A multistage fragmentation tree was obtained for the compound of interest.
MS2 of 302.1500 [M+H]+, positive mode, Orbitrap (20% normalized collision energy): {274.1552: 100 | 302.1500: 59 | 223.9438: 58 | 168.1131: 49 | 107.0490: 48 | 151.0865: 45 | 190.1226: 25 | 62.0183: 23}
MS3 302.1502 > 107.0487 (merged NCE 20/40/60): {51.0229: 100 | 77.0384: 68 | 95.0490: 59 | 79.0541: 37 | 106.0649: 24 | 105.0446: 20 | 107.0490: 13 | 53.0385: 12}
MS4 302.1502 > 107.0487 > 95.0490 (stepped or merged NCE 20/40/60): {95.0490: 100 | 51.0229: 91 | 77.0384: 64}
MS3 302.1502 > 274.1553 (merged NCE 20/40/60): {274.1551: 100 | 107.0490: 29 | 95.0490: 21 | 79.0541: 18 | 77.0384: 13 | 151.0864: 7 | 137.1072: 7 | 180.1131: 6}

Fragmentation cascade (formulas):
C16H20N3O3+ -(C9H13N3O2)-> C7H7O+ -(C)-> C6H7O+
C16H20N3O3+ -(CO)-> C15H20N3O2+
Formula	C16H19N3O3
Smiles	Nc1cc(C2CCN(C(=O)COc3ccccc3)CC2)no1
Name	1-[4-(5-AMINO-1,2-OXAZOL-3-YL)PIPERIDIN-1-YL]-2-PHENOXYETHAN-1-ONE
